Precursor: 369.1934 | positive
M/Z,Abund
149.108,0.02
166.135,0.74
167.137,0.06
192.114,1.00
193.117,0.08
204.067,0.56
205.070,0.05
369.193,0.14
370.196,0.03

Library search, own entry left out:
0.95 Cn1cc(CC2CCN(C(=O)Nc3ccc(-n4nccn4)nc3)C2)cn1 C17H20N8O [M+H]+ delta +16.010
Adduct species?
[M+H]+
So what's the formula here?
C20H24N4O3
Moieties:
amide; methoxy; benzene ring; indole; piperidine; pyrazole
Putative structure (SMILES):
COc1cc2cc(C(=O)N3CCC(c4cc(C)n[nH]4)CC3)[nH]c2cc1OC
Instrument:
Bruker timsTOF Pro 2
Collision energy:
20 eV
Collision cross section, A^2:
195.5
